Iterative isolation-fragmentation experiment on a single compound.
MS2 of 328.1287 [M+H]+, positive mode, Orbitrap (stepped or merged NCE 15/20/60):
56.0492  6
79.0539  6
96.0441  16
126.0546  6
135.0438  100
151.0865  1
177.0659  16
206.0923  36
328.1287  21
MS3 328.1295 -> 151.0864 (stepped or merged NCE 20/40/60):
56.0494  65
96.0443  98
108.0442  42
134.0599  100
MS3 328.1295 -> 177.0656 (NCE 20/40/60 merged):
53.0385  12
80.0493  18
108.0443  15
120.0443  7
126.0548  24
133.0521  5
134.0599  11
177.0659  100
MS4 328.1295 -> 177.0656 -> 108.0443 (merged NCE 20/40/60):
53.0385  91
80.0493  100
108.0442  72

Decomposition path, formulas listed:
C17H18N3O4+ -(C9H7NO3)-> C8H11N2O+
C17H18N3O4+ -(C8H9NO2)-> C9H9N2O2+ -(C3H3NO)-> C6H6NO+
Question: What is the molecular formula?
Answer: C17H17N3O4
Question: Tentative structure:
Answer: c1(CNC(=O)N2CC(Oc3cccnc3)C2)ccc2c(c1)OCO2
